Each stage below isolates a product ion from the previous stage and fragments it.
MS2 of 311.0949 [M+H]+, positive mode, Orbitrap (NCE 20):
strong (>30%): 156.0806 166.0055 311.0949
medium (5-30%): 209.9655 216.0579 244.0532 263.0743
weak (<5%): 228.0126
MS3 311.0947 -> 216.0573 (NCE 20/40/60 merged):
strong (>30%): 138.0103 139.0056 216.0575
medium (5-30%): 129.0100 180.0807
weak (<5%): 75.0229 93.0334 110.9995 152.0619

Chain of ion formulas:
C18H16ClN2O+ -(C5H5NO)-> C13H11ClN+
1. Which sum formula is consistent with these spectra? C18H15ClN2O
2. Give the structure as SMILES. c1cccc(C(C(=O)Nc2ccccc2Cl)n2cccc2)c1
